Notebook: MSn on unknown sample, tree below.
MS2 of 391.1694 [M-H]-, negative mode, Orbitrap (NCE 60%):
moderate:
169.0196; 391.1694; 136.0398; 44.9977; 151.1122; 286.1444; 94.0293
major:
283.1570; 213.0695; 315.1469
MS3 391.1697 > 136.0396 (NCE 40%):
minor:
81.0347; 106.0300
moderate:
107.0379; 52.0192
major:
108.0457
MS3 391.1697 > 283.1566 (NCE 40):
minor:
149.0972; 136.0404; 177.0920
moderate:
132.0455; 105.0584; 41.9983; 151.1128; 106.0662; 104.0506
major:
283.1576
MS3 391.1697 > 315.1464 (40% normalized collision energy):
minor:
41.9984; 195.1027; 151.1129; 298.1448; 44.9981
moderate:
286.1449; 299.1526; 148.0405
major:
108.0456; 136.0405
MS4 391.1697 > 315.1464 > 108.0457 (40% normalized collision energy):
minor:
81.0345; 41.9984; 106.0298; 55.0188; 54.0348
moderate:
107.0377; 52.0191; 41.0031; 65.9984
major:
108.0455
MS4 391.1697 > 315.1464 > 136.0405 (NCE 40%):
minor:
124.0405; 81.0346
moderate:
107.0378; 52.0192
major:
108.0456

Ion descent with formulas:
C20H27N2O4S- -(C2H6NO2S)-> C18H21NO2-
FORMULA	C20H28N2O4S
NAME	N-{5-[(dimethylamino)sulfonyl]-2-methylphenyl}-4,7,7-trimethyl-3-oxobicyclo[2.2.1]heptane-1-carboxamide
SMILES	Cc1ccc(S(=O)(=O)N(C)C)cc1NC(=O)C12CCC(C)(C(=O)C1)C2(C)C
